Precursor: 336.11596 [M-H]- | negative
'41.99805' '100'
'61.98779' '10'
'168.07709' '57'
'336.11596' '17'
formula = C16H17F2N3O3
fragments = 168.07709 C7H10N3O2-; 41.99805 CNO-
groups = amide, benzene ring, piperidine, aryl fluoride
smiles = C1CCC(c2n[nH]c(=O)o2)CN1C(=O)CCc1cccc(F)c1F
instrument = Orbitrap ID-X
collision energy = 30% (normalized)
